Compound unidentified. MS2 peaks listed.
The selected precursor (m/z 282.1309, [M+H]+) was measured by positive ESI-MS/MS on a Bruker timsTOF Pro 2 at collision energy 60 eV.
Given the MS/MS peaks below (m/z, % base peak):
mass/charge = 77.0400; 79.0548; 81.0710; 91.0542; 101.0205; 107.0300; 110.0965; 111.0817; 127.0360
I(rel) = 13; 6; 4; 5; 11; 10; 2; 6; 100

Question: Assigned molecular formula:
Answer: C15H17F2NO2
Question: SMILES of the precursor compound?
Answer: O=C(Cc1cccc(F)c1F)NC1CC12CCOCC2
Question: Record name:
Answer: 2-(2,3-difluorophenyl)-N-{6-oxaspiro[2.5]octan-1-yl}acetamide
